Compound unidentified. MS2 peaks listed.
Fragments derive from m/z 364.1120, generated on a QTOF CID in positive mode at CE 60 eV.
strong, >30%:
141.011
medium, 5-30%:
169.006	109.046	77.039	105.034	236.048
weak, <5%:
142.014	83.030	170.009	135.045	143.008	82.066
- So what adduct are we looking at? [M+H]+
- Elemental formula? C19H19ClFNO3
- Canonical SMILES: O=C(O)c1ccc(CN2CCC(O)(Cc3ccc(F)cc3)C2)cc1Cl
- What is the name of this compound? 2-chloro-4-({3-[(4-fluorophenyl)methyl]-3-hydroxypyrrolidin-1-yl}methyl)benzoic acid
